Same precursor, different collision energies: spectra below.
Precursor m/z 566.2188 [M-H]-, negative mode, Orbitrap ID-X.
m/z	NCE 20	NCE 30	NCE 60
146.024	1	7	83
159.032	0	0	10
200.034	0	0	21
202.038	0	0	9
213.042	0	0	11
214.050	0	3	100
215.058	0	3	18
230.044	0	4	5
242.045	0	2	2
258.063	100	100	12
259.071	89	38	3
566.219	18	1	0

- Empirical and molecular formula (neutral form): C32H30FN5O4
- Name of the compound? Mezigdomide
- Inferred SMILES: C1(=O)c2cccc(OCc3ccc(CN4CCN(c5ccc(C#N)cc5F)CC4)cc3)c2CN1C1CCC(=O)NC1=O
